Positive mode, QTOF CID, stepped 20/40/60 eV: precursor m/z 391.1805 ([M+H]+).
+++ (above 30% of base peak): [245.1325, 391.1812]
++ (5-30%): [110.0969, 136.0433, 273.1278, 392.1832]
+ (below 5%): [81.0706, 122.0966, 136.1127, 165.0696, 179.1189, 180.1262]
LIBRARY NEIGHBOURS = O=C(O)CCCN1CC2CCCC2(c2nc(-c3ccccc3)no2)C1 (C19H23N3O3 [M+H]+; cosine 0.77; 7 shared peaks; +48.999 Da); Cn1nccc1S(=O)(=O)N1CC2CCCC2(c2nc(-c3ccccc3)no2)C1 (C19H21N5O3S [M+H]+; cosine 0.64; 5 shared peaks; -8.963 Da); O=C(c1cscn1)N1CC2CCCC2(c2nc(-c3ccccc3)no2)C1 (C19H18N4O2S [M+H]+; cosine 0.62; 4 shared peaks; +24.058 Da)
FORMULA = C19H26N4O3S
SMILES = CCS(=O)(=O)NCCN1CC2CCCC2(c2nc(-c3ccccc3)no2)C1
